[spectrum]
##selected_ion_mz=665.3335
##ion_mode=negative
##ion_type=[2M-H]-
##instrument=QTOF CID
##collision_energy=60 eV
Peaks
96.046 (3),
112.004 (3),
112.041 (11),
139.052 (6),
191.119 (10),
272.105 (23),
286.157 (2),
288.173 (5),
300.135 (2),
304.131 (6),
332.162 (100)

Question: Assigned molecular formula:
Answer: C17H23N3O4
Question: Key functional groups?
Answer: carboxylic acid, amide, methoxy, secondary amine, aniline nitrogen, benzene ring, piperazine
Question: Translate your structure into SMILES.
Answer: COc1ccccc1N1CCN(C(=O)C2CCC(C(=O)O)N2)CC1
